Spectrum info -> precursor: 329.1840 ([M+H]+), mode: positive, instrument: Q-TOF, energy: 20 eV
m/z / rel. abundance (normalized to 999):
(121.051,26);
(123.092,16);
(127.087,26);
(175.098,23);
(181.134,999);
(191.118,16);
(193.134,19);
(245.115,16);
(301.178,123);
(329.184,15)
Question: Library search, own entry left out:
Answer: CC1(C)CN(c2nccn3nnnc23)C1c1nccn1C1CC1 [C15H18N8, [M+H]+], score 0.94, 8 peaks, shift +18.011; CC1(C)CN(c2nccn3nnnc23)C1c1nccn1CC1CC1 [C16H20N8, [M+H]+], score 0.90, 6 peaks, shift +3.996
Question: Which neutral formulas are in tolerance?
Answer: C15H20N8O (+2.2 ppm), C11H25FN4O6 (+2.8 ppm), C9H22F2N8O3 (-4.8 ppm), C17H26F2N2S (-5.3 ppm), C16H25FN2O4 (-9.5 ppm); 34 CHNOPSFCl formulas within 10 ppm
Question: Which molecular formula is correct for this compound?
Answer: C15H20N8O
Question: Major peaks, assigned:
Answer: 181.134 C10H17N2O+
Question: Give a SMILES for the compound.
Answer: COCCn1ccnc1C1N(c2nccn3nnnc23)CC1(C)C
